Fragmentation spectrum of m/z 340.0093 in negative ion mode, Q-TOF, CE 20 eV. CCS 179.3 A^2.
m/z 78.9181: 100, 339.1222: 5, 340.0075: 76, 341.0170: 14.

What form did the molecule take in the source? [M-H]-
Deduce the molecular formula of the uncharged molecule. C16H12BrN3O
Formula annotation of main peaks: 78.9181 Br-
What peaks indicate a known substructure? 78.9181 = bromide
Functional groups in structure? amide; benzene ring; pyrazole; aryl bromide
Connectivity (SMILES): O=C(Nc1ccccc1Br)c1cccc(-n2cccn2)c1
